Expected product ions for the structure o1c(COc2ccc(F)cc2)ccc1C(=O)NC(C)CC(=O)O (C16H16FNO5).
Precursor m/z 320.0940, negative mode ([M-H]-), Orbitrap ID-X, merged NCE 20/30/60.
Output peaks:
41.9982 53 CNO-
110.0246 49 C5H4NO2-
111.0251 13 C6H4FO-
135.0252 12
163.0565 38 C10H8FO-
191.0514 16 C11H8FO2-
234.0570 100 C12H9FNO3-
320.0936 95 C16H15FNO5-
